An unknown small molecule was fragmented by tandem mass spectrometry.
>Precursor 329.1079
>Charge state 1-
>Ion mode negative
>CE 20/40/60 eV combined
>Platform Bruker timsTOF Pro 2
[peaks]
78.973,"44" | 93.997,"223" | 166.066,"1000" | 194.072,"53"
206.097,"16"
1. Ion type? [M-H]-
2. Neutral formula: C16H18N4O2S
3. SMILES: CC(C)(NS(C)(=O)=O)c1cn(-c2cccc3ccccc23)nn1
